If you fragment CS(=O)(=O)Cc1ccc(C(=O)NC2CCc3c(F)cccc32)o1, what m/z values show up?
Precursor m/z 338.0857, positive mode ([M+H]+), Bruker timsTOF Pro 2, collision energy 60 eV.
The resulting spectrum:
Ion m/z	Relative	label
79.0175	26	C5H3O+
81.0327	12	C5H5O+
96.0443	19	C5H6NO+
109.0448	51	C7H6F+
115.0545	100	C9H7+
124.0394	21	C6H6NO2+
133.0449	55	C9H6F+
135.0605	92	C9H8F+
